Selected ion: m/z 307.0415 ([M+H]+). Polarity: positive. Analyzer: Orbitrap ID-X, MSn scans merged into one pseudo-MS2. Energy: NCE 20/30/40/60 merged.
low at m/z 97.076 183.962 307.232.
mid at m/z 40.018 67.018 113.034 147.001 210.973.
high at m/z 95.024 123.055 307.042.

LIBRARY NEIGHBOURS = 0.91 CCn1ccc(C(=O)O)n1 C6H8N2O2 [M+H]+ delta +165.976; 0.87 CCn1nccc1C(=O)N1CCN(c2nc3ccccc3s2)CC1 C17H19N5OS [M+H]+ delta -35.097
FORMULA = C13H11ClN4OS
PRECURSOR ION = C13H12ClN4OS+
SMILES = CCn1nccc1C(=O)Nc1nc2c(Cl)cccc2s1
